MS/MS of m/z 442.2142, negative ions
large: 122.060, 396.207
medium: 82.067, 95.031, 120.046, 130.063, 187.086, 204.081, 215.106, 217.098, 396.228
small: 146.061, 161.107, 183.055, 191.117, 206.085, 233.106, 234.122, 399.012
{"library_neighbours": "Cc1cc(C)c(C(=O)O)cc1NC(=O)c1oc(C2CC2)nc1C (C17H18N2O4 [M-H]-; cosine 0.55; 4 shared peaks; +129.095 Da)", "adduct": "[M+HCOO]-", "candidate_formulas": "C23H28FN3O2 (-1.4 ppm), C16H28FN9S (-3.1 ppm), C12H32N9O2PS (+5.7 ppm), C18H34ClF2N3S (+7.5 ppm), C19H34ClF2NO3 (-8.9 ppm); 54 CHNOPSFCl formulas within 10 ppm", "formula": "C23H28FN3O2", "neutral_losses": "CH2O2 (formic acid from the adduct) to 396.207", "smiles": "O=C(NCc1ccccc1N1CCOCC1)NC1(c2ccc(F)cc2)CCCC1", "instrument": "Bruker timsTOF Pro 2", "collision_energy": "40 eV", "ccs": "206.1"}
